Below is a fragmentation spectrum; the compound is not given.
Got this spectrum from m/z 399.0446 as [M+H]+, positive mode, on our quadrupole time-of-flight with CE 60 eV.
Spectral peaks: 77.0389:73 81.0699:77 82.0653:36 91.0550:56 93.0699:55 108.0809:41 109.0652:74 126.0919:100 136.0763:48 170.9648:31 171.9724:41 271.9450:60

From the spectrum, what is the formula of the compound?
C16H16Cl2N4O2S
Can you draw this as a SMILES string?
O=C(Nc1nnc(-c2cc(Cl)cc(Cl)c2)s1)N1CCC2CCC(O)C21
